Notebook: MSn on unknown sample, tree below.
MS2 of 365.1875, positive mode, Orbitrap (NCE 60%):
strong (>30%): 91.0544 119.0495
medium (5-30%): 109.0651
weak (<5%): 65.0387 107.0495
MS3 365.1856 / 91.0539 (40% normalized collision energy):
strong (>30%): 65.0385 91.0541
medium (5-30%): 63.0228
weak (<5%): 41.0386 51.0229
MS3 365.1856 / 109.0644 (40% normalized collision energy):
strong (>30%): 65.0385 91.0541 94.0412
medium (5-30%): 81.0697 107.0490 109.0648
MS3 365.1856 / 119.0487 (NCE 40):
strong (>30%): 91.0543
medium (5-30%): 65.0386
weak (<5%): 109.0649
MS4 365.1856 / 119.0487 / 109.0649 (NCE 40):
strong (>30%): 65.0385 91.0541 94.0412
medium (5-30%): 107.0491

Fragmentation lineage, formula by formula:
C22H25N2O3+, minus C15H18N2O3 gives C7H7+
C22H25N2O3+, minus C15H16N2O2 gives C7H9O+
C22H25N2O3+, minus C14H18N2O2 gives C8H7O+
adduct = [M+H]+
formula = C22H24N2O3
smiles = Cc1ccccc1C(=O)NC1CCN(C(=O)C2COc3ccccc32)CC1
